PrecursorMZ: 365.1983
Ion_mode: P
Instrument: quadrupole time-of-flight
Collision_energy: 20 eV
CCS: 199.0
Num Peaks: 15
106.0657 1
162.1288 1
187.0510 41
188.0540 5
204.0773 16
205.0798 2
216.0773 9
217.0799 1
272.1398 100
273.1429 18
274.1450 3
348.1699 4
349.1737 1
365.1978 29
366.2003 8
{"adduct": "[M+H]+", "formula": "C21H24N4O2", "precursor_ion": "C21H25N4O2+", "groups": "amide; aniline nitrogen; benzene ring", "smiles": "Cc1nnc(-c2cccc(C(=O)NCC(Nc3ccccc3)C(C)C)c2)o1"}
